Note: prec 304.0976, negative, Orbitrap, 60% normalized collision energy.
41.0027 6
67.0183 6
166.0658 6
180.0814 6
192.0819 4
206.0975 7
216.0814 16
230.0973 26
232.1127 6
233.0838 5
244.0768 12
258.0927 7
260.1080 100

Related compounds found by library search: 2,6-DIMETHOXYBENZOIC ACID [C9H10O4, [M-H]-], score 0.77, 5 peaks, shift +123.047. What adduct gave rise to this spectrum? [M-H]-. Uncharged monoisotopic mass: 305.1052. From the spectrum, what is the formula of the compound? C19H15NO3. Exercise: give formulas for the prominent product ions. 260.1080 C18H14NO-, 244.0768 C17H10NO-, 230.0973 C17H12N-, 216.0814 C16H10N-, 206.0975 C15H12N-. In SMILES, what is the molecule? O=C(O)c1c2c(nc3ccccc13)C(=Cc1ccco1)CCC2.
